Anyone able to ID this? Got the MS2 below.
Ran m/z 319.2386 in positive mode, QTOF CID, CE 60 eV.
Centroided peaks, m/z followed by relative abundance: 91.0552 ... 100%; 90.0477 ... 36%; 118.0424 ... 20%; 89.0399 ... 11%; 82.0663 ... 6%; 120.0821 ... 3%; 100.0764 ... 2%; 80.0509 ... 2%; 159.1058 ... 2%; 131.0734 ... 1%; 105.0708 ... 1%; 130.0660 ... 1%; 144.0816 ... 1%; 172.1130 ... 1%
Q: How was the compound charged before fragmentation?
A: [M+H]+
Q: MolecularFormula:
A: C19H30N2O2
Q: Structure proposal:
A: CN(C)Cc1ccc(C(=O)N2CCCC2COC(C)(C)C)cc1
